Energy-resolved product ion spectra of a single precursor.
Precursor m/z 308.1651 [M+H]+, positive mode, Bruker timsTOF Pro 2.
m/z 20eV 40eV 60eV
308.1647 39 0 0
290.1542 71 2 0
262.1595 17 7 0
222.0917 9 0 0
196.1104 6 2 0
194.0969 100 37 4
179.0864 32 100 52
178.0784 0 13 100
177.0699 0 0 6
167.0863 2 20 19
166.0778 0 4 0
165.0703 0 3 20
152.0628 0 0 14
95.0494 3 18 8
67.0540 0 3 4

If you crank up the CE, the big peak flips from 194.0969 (C14H12N+) to 178.0784 (C14H10+).
FRAGMENTS: 290.1542 C20H20NO+, 262.1595 C19H20N+, 194.0969 C14H12N+, 179.0864 C14H11+, 178.0784 C14H10+, 167.0863 C13H11+, 165.0703 C13H9+, 152.0628 C12H8+
FORMULA: C20H21NO2
SMILES: c12ccccc1-c1ccccc1CN(C(=O)C1(O)CCCC1)C2
